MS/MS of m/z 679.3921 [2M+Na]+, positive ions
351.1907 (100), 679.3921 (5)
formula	C17H24N6O
precursor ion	C34H48N12NaO2+
instrument	Bruker timsTOF Pro 2
collision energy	20 eV
ccs	277.2
